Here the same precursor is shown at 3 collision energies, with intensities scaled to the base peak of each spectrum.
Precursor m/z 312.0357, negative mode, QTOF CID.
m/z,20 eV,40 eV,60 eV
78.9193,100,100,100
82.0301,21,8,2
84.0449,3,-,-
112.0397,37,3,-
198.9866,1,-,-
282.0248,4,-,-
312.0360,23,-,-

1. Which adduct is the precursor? [M-H]-
2. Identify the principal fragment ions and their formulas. 112.0397 C5H6NO2-; 82.0301 C4H4NO-; 78.9193 Br-
3. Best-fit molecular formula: C12H16BrN3O2
4. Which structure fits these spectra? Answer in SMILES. C=CC(CO)NC(=O)c1nc(C(C)C)ncc1Br
